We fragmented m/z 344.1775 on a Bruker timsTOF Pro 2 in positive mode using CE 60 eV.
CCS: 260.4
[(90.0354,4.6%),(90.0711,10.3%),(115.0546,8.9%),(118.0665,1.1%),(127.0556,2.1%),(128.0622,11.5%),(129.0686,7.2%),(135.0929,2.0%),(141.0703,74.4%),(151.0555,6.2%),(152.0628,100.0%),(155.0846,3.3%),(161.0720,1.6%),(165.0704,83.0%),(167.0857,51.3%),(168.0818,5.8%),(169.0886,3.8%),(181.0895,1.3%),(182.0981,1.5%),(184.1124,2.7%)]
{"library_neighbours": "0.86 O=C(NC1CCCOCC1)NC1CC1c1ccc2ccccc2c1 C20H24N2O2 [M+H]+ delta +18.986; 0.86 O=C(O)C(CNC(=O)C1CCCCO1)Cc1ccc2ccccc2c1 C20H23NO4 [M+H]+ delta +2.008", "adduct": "[M+H]+", "formula": "C19H22FN3O2", "name": "N-(2-fluoroethyl)-2-({[(1R,2S)-2-(naphthalen-2-yl)cyclopropyl]carbamoyl}amino)propanamide", "smiles": "C(F)CNC(=O)C(C)NC(=O)NC1CC1c1ccc2ccccc2c1"}
